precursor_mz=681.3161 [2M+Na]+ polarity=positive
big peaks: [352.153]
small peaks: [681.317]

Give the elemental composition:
C19H23NO4
Annotated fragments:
352.153 C19H23NNaO4+
Which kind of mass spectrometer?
Bruker timsTOF Pro 2
Energy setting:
20/40/60 eV combined
Collision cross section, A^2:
264.0
